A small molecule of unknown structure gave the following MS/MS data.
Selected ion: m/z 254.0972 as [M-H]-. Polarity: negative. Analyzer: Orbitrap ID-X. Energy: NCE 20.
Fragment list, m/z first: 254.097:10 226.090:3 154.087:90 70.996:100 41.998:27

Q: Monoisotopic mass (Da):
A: 255.1041
Q: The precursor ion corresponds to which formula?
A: C11H16N3O2S-
Q: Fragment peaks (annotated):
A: 154.087 C8H12NO2-, 41.998 CNO-
Q: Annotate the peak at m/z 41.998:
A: CNO-
Q: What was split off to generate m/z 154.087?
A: C3H4N2S
Q: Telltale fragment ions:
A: 41.998 = cyanate
Q: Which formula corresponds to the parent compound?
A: C11H17N3O2S
Q: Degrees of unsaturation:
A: 5
Q: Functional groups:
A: amide; alcohol
Q: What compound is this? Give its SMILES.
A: Cc1nnsc1C(=O)NCC1(O)CCCCC1
